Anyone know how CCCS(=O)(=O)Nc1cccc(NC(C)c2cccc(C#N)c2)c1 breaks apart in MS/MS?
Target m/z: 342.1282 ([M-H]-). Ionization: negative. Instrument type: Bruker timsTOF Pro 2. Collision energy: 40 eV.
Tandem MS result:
105.0454; 2 (C6H5N2-) / 106.0540; 34 (C6H6N2-) / 121.0403; 17 / 169.0075; 8 (C6H5N2O2S-) / 197.0441; 3 / 212.0629; 100 / 234.1037; 8 (C15H12N3-) / 236.1201; 4 (C15H14N3-) / 326.0963; 2 (C17H16N3O2S-)
